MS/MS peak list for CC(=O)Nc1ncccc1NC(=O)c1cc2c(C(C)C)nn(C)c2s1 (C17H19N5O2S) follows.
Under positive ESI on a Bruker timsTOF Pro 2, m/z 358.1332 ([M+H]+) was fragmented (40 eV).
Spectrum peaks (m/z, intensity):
209.056 (6), 207.059 (100, C10H11N2OS+), 165.012 (7, C7H5N2OS+), 138.038 (3), 137.017 (3, C6H5N2S+), 110.006 (2)
Collision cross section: 193.3
